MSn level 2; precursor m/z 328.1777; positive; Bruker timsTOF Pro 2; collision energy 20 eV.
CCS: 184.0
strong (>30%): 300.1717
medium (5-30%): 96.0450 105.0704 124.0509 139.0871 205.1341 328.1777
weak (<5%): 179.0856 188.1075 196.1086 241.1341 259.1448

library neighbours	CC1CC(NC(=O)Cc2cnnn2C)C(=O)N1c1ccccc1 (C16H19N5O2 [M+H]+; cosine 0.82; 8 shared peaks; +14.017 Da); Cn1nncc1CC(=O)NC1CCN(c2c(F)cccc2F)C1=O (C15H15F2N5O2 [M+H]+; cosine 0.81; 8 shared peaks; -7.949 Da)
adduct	[M+H]+
candidate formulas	C12H24F3N5S (-0.1 ppm), C11H27Cl2N7 (-0.2 ppm), C17H21N5O2 (+2.7 ppm), C13H29NO6S (-3.5 ppm), C11H23F2N5O4 (-4.2 ppm); 30 CHNOPSFCl formulas within 10 ppm
formula	C17H21N5O2
rdbe	10
smiles	Cc1ccc(CN2CCC(NC(=O)Cc3cnnn3C)C2=O)cc1
